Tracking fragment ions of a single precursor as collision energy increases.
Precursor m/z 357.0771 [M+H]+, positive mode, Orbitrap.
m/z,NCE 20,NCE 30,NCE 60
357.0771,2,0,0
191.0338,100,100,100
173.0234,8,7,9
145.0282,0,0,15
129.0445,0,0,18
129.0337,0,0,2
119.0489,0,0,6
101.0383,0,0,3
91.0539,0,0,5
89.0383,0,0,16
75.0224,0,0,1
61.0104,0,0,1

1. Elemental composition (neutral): C22H12O5
2. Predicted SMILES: c12occ(C(=O)c3cc4ccccc4oc3=O)c1cc(O)c1ccccc12
